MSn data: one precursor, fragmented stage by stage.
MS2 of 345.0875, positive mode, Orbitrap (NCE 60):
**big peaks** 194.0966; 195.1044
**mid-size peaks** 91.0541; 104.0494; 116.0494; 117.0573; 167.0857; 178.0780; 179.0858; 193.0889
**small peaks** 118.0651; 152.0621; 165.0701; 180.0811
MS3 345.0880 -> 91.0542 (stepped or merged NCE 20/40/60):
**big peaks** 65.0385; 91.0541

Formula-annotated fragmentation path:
C15H16F3N2O2S+ -(C8H9F3N2O2S)-> C7H7+
{"adduct": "[M+H]+", "formula": "C15H15F3N2O2S", "smiles": "NC(c1ccccc1)C(NS(=O)(=O)C(F)(F)F)c1ccccc1"}
